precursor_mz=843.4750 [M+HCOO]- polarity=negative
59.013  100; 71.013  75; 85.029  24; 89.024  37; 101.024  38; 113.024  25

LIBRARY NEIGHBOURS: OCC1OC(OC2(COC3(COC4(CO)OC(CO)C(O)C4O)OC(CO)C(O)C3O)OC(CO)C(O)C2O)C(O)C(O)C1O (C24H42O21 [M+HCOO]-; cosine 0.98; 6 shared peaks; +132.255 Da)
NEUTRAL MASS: 798.4766
FORMULA: C42H70O14
PRECURSOR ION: C43H71O16-
FRAGMENTS: 101.024 C4H5O3-, 71.013 C3H3O2-, 59.013 C2H3O2-
SMILES: CC(=CCCC(CO)C1CCC2(C)C3CCC4C(C)(C)C(OC5OC(CO)C(O)C(O)C5O)CC(O)C45CC35CCC12C)COC1OC(CO)C(O)C(O)C1O
INSTRUMENT: Orbitrap ID-X
COLLISION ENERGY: NCE 60%
